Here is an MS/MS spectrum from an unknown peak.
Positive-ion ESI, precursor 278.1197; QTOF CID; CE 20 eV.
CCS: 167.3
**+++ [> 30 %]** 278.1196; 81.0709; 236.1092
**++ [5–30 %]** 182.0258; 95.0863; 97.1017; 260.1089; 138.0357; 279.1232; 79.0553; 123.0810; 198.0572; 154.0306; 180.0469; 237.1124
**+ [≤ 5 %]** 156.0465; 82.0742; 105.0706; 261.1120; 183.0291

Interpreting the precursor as [M+H]+ gives M = 278.1197 - 1.0073, i.e. 277.1124 Da.
Mass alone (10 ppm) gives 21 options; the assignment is C15H16FNO3, error +3.6 ppm, RDBE 8.
Fragments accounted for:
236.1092 C13H15FNO2+, loss of C2H2O
182.0258 C8H5FNO3+, loss of C7H12
97.1017 C7H13+, loss of C8H4FNO3
95.0863 C7H11+, loss of C8H6FNO3
81.0709 C6H9+, loss of C9H8FNO3
Assigned: 3-[2-(cyclohex-1-en-1-yl)acetamido]-4-fluorobenzoic acid / C15H16FNO3 / O=C(CC1=CCCCC1)Nc1cc(C(=O)O)ccc1F
